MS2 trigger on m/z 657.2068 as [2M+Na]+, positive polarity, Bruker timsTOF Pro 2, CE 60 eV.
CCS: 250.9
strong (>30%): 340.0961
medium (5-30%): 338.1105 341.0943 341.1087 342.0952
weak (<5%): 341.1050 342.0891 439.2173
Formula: C17H19NO3S
